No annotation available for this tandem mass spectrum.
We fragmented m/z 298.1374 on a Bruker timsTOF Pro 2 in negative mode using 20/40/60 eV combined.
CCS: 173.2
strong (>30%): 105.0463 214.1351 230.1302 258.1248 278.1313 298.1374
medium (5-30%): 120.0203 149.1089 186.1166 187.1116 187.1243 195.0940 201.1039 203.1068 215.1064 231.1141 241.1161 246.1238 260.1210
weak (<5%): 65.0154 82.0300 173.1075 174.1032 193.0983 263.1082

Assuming [M-H]-, what neutral mass results? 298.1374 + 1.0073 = 299.1447 Da.
A 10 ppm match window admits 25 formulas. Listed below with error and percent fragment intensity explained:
C14H19F2N3O2 +0.5 ppm, 85%
C17H18FN3O +4.3 ppm, 69%
C14H22FN3OS -7.0 ppm, 67%
A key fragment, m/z 231.1141, matches C13H15N2O2- derived from C14H19F2N3O2 and has no counterpart in C17H18FN3O.
Looks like C14H19F2N3O2 is the answer: fragments fit, +0.5 ppm, RDBE 6.
My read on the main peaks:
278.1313 C14H17FN3O2-, loss of hydrogen fluoride (FH)
258.1248 C14H16N3O2-, loss of F2H2
246.1238 C13H16N3O2-, loss of CH2F2
230.1302 C13H16N3O-, loss of CH2F2O
214.1351 C13H16N3-, loss of CH2F2O2
149.1089 C9H13N2-, loss of C5H5F2NO2
105.0463 C6H5N2-, loss of C8H13F2NO2
Fragment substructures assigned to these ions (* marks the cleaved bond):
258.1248 *C(*)C1(O)CN(C(=O)c2cc(C3CCCCC3)n[nH]2)C1
246.1238 *C1(O)CN(C(=O)c2cc(C3CCCCC3)n[nH]2)C1
230.1302 *C1(*)CN(C(=O)c2cc(C3CCCCC3)n[nH]2)C1
149.1089 *c1cc(C2CCCCC2)n[nH]1
Thus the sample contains 1-(3-cyclohexyl-1H-pyrazole-5-carbonyl)-3-(difluoromethyl)azetidin-3-ol (C14H19F2N3O2), drawn as O=C(c1cc(C2CCCCC2)n[nH]1)N1CC(O)(C(F)F)C1.
